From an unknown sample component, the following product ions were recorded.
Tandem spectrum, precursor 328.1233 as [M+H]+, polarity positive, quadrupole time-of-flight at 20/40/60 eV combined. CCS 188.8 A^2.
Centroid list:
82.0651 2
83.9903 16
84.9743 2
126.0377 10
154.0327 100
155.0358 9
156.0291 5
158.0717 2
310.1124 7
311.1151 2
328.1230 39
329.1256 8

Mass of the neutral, [M+H]+ basis: 328.1233 - 1.0073 = 327.1160 Da
Mass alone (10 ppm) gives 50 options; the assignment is C16H17N5OS, error +2.0 ppm, RDBE 11.
Explaining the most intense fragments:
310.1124 C16H16N5S+, loss of water (H2O)
154.0327 C7H8NOS+, loss of C9H10N4
126.0377 C6H8NS+, loss of C10H10N4O
83.9903 C3H2NS+, loss of C13H16N4O
Q: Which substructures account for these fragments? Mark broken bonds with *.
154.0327 *C(=O)c1csc(C(C)C)n1
126.0377 *c1csc(C(C)C)n1
83.9903 *c1csc(*)n1
Match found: C16H17N5OS / CC(C)c1nc(C(=O)Nc2cccc(-c3ncn(C)n3)c2)cs1
